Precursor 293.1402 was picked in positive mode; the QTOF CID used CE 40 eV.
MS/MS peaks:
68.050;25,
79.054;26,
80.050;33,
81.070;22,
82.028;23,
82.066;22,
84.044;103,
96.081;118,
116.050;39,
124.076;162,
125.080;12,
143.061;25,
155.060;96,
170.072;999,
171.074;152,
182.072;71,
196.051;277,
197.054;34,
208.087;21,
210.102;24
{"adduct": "[M+H]+", "candidate_formulas": "C11H21ClF4N2 (-0.1 ppm), C17H16N4O (+1.8 ppm), C13H21FO6 (+2.4 ppm), C12H22FN2O3P (-7.8 ppm); 25 CHNOPSFCl formulas within 10 ppm", "formula": "C17H16N4O", "fragments": "170.072 C10H8N3+; 155.060 C10H7N2+; 124.076 C7H10NO+; 96.081 C6H10N+; 84.044 C4H6NO+", "smiles": "N#Cc1cnc2ccccc2c1NC1CC(=O)N(C2CC2)C1", "name": "4-[(1-cyclopropyl-5-oxopyrrolidin-3-yl)amino]quinoline-3-carbonitrile"}
